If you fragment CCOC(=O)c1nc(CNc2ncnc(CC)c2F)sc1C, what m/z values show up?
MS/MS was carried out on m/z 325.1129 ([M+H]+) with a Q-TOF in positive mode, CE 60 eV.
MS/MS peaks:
tall: 110.0068, 138.0018, 154.0784 | medium: 68.9803, 82.9959, 112.0439, 125.0517, 127.0568, 139.0549, 142.0787 | short: 126.0017, 165.0701
CCS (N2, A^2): 175.9
